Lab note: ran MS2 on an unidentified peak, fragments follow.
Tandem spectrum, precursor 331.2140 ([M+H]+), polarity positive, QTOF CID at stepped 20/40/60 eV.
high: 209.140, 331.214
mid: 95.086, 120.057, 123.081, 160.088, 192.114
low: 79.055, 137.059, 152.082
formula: C18H26N4O2
groups: amide, methoxy, aniline nitrogen, pyrrolidine, pyrimidine
smiles: COC1CC(CNC(=O)C=C2CCCCC2)N(c2ccncn2)C1
